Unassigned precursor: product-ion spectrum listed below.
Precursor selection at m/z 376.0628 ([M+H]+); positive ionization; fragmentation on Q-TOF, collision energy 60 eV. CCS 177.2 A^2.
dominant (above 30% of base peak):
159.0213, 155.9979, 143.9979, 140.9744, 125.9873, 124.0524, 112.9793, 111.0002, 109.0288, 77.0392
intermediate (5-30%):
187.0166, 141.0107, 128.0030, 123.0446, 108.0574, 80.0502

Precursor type [M+H]+; M(neutral) = 376.0628 - 1.0073 = 375.0555 Da.
Formula: C15H18ClNO6S, +3.2 ppm, RDBE 7 (one of 158 candidates at 10 ppm).
Major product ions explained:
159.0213 C7H8ClO2+, loss of C8H11NO4S
141.0107 C7H6ClO+, loss of C8H13NO5S
123.0446 C7H7O2+, loss of C8H12ClNO4S
111.0002 C6H4Cl+, loss of C9H15NO6S
109.0288 C6H5O2+, loss of C9H14ClNO4S
80.0502 C5H6N+, loss of C10H13ClO6S
77.0392 C6H5+, loss of C9H14ClNO6S; phenyl
The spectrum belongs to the C15H18ClNO6S compound COc1cc(OC)c(S(=O)(=O)N2C3CCC2C(C(=O)O)C3)cc1Cl.
